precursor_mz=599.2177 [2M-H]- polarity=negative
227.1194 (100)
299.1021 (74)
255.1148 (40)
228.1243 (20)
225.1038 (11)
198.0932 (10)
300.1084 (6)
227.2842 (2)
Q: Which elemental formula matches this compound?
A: C16H16N2O4
Q: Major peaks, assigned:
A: 299.1021 C16H15N2O4-, 255.1148 C15H15N2O2-, 227.1194 C14H15N2O-
Q: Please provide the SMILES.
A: Cc1cnc(C(=O)N2CCc3occc3C2C(=O)O)cc1C
Q: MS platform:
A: Bruker timsTOF Pro 2
Q: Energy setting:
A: 40 eV
Q: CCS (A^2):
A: 226.4
